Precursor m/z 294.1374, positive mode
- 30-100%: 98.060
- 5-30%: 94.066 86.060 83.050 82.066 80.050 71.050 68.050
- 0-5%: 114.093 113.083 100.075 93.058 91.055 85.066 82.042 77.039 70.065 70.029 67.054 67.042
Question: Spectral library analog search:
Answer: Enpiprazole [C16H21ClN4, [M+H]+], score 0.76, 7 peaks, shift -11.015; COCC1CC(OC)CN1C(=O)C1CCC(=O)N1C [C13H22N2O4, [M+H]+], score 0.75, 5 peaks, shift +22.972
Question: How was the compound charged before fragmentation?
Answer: [M+H]+
Question: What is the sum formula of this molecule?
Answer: C12H23NO5S
Question: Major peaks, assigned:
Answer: 98.060 C5H8NO+, 94.066 C6H8N+, 86.060 C4H8NO+, 83.050 C5H7O+, 82.066 C5H8N+, 80.050 C5H6N+, 71.050 C4H7O+, 68.050 C4H6N+
Question: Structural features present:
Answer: methoxy, sulfonamide, pyrrolidine
Question: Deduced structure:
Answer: C1C(OC)CC(COC)N1S(=O)(=O)CC1CCOC1
Question: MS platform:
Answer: Bruker timsTOF Pro 2
Question: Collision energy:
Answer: 60 eV
Question: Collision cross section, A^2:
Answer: 157.0
